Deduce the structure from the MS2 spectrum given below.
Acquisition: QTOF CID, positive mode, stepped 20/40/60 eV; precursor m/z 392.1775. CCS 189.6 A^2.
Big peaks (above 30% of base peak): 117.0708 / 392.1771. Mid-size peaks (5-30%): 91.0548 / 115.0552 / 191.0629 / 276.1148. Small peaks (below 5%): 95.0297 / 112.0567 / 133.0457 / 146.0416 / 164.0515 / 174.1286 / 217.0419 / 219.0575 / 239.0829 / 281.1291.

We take [M+H]+, so the intact neutral weighs 392.1775 - 1.0073 = 391.1702 Da.
Taking C23H22FN3O2 from the 100 candidates at 10 ppm (+1.6 ppm error, RDBE 14).
Peak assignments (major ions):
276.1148 C14H15FN3O2+, loss of C9H8
191.0629 C10H8FN2O+, loss of C13H15NO
91.0548 C7H7+, loss of C16H16FN3O2; benzyl/tropylium
Q: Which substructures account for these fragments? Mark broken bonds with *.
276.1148 *N(CCC)C(=O)c1ccc(=O)n(-c2ccc(F)cc2)n1
191.0629 *c1ccc(=O)n(-c2ccc(F)cc2)n1
91.0548 *Cc1ccccc1*
The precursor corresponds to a C23H22FN3O2 species with structure CCCN(C(=O)c1ccc(=O)n(-c2ccc(F)cc2)n1)C1CCc2ccccc21.
